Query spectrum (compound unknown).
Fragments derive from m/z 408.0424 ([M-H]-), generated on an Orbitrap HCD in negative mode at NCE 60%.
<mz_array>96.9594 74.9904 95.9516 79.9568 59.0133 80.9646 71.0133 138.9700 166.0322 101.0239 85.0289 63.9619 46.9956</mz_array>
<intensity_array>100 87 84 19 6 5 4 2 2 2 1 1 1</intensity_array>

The [M-H]- assignment implies a neutral mass of 408.0424 + 1.0073 = 409.0497 Da.
Candidates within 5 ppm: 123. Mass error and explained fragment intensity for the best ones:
C15H12FN5O6S +1.1 ppm, 100%
C14H19NO9S2 -1.1 ppm, 99%
C10H15F4N5O4S2 -1.2 ppm, 100%
C11H17F2NO11S +1.6 ppm, 100%
Result: C14H19NO9S2 (-1.1 ppm, RDBE 6). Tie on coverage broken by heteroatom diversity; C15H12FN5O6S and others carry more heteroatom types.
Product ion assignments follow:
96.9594 HO4S-, loss of C14H17NO5S; hydrogen sulfate
95.9516 O4S-, loss of C14H18NO5S
80.9646 HO3S-, loss of C14H17NO6S
79.9568 O3S-, loss of C14H18NO6S; SO3 radical anion
74.9904 C2H3OS-, loss of C12H15NO8S
71.0133 C3H3O2-, loss of C11H15NO7S2
59.0133 C2H3O2-, loss of C12H15NO7S2
Fragments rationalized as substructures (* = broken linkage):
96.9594 *OS(=O)(=O)O
95.9516 *OS(=O)(=O)O
80.9646 *S(=O)(=O)O
79.9568 *S(=O)(=O)O
NP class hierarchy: Amino acids and Peptides; Amino acid glycosides; Glucosinolates
Which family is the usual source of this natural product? Brassicaceae
Identified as Glucotropaeolin (C14H19NO9S2); SMILES: OC1C(SC(Cc2ccccc2)=NOS(=O)(=O)O)OC(CO)C(O)C1O
Without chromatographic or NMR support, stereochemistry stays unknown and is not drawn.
